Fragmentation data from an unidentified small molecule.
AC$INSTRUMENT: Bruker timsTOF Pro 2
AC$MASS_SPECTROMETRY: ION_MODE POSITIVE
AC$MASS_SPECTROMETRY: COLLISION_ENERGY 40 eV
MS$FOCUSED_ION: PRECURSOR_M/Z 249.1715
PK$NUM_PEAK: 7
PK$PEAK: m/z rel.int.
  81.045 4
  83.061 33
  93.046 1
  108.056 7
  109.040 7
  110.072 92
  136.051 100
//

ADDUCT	[M+H]+
FORMULA	C13H20N4O
SMILES	Cc1ncc(NC(=O)NC(C)(C)C2CCC2)cn1
